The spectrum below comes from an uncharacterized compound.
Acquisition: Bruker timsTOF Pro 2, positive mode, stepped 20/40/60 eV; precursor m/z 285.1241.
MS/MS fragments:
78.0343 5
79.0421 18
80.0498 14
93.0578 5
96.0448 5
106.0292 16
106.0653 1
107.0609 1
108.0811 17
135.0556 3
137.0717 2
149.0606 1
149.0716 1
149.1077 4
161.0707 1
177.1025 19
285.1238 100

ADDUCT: [M+H]+
NEUTRAL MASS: 284.1161
PRECURSOR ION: C16H17N2O3+
FORMULA: C16H16N2O3
GROUPS: amide; benzene ring; pyridine
SMILES: c1(C(=O)N(C)CC2COc3ccccc3O2)ccncc1
